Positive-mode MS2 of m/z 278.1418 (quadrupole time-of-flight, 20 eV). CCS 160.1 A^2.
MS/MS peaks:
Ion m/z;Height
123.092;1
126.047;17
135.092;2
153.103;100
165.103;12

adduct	[M+H]+
formula	C13H16FN5O
smiles	Cn1cc(C2OCCC2CNc2ncc(F)cn2)cn1
